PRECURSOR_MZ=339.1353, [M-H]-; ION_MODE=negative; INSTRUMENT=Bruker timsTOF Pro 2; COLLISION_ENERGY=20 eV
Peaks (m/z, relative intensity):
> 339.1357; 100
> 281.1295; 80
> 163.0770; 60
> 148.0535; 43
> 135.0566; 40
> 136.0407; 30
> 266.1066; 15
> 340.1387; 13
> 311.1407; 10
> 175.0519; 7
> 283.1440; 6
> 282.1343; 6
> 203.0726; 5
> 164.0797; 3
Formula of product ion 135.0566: C7H7N2O-. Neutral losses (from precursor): CO (carbon monoxide) to 311.1407. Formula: C19H20N2O4. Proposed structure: C=CCc1cc(OC)ccc1OCC(=O)Nc1ccc(C(N)=O)cc1.
